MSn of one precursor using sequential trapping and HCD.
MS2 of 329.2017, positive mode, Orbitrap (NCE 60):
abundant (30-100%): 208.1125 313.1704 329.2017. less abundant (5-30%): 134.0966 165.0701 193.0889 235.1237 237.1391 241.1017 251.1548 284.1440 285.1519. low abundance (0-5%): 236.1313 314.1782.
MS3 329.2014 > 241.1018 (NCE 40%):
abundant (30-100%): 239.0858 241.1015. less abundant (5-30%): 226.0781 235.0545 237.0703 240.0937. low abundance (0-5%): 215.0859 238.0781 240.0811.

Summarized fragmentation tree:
C23H25N2+ -(C4H12N2)-> C19H13+
- Adduct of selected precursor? [M]+
- Anyone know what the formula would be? C23H25N2+
- What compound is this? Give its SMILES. CN(C)c1ccc(C(=C2C=CC(=[N+](C)C)C=C2)c2ccccc2)cc1
- Exam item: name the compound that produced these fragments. Malachite green cation
